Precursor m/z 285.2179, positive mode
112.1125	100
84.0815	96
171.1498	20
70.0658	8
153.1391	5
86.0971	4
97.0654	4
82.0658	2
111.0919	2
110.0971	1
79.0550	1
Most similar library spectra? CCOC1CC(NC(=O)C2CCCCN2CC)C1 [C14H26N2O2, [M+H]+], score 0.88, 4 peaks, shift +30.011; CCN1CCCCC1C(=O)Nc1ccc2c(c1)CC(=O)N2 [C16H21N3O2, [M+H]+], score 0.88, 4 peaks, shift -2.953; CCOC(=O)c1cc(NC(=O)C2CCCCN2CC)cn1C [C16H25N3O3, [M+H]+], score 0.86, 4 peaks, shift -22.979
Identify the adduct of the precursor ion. [M+H]+
Formula: C15H28N2O3
Which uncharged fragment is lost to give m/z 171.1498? C6H10O2
What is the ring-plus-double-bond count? 3
Which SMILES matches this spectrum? CC(C)N1CCCC(N(C)C2(CO)CCOCC2)C1=O
Which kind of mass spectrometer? Bruker timsTOF Pro 2
CE: 40 eV
Collision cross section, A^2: 168.4
